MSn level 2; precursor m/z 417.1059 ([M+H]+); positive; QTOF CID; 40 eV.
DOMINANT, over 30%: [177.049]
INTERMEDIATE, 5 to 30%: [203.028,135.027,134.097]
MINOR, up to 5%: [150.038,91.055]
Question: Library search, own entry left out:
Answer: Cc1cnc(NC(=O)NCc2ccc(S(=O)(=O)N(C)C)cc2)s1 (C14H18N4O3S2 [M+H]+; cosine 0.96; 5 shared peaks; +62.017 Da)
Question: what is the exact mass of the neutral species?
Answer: 416.0977
Question: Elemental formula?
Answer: C19H20N4O3S2
Question: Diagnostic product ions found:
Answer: 91.055 = benzyl/tropylium
Question: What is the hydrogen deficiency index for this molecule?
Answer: 12
Question: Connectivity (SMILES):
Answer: CN(C)S(=O)(=O)c1ccc(CNC(=O)Nc2ncc(-c3ccccc3)s2)cc1
